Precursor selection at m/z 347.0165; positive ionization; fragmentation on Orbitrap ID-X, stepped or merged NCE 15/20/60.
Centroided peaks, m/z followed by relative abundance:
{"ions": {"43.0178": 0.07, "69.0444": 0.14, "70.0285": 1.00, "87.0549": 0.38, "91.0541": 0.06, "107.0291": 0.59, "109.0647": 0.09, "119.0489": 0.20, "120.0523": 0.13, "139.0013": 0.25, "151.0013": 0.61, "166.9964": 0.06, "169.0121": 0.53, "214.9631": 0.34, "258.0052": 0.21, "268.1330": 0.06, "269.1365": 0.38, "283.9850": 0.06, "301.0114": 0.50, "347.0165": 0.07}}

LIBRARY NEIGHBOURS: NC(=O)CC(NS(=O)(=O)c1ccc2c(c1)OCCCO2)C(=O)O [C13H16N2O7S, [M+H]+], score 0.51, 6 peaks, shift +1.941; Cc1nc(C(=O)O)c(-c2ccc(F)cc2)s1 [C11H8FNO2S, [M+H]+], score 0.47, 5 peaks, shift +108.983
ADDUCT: [M+H]+
FORMULA: C12H11FN2O5S2
PRECURSOR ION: C12H12FN2O5S2+
FRAGMENTS: 301.0114 C11H10FN2O3S2+; 214.9631 C8H4FO2S2+; 151.0013 C8H4FS+; 87.0549 C3H7N2O+; 70.0285 C3H4NO+
NEUTRAL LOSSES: CH2O2 (formic acid (or H2O + CO)) to 301.0114
RDBE: 8
SMILES: O=S(=O)(NC(CC(N)=O)C(=O)O)c1cc2cc(F)ccc2s1
NAME: (2S)-3-carbamoyl-2-(5-fluoro-1-benzothiophene-2-sulfonamido)propanoic acid
